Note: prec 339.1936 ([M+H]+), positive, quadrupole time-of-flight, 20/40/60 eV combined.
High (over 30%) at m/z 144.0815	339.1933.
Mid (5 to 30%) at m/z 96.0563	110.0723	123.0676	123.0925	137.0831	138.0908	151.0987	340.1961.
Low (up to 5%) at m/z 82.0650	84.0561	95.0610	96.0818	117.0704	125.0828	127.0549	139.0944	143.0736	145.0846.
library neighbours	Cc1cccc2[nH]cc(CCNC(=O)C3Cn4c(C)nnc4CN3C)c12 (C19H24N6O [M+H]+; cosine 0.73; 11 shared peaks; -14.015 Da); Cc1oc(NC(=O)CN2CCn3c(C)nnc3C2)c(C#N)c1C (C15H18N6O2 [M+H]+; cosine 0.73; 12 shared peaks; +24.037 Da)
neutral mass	338.1855
formula	C18H22N6O
fragments	151.0987 C7H11N4+, 144.0815 C10H10N+, 137.0831 C6H9N4+, 123.0925 C7H11N2+, 96.0563 C4H6N3+
groups	amide, tertiary amine, benzene ring, indole
smiles	Cc1nnc2n1CCN(CC(=O)NCCc1c[nH]c3ccccc13)C2
